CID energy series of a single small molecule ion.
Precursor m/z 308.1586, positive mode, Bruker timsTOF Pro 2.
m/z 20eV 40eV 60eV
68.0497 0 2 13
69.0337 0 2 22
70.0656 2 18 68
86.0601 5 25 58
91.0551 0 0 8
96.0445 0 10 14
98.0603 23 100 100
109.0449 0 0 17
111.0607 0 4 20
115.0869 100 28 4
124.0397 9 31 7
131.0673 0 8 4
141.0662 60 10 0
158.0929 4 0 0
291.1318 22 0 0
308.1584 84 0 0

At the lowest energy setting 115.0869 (C5H11N2O+) is the base peak; at the highest, 98.0603 (C5H8NO+) is.
1. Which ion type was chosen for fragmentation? [M+H]+
2. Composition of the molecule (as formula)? C13H20F3N3O2
3. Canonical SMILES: NC(=O)C1CCN(C(=O)NC2CCC(C(F)(F)F)CC2)C1
4. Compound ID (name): N1-[4-(trifluoromethyl)cyclohexyl]pyrrolidine-1,3-dicarboxamide
